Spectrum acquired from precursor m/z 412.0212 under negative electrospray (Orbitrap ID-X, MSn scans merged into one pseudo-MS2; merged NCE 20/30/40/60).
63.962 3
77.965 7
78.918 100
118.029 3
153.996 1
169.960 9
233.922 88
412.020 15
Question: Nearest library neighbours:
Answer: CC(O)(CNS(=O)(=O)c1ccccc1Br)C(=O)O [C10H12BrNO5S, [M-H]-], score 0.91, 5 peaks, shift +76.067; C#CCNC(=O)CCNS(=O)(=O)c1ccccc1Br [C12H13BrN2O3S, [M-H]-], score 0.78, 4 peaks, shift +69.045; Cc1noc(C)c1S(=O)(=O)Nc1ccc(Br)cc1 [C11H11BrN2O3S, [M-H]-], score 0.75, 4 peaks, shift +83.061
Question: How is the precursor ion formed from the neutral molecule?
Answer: [M-H]-
Question: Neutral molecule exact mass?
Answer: 413.0296
Question: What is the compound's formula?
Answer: C17H20BrNO4S
Question: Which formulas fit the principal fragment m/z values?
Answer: 233.922 C6H5BrNO2S-, 78.918 Br-, 77.965 NO2S-
Question: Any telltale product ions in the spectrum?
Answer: 78.918 = bromide
Question: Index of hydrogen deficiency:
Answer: 8
Question: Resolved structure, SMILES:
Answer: Cc1ccc(C(CNS(=O)(=O)c2ccccc2Br)OCCO)cc1
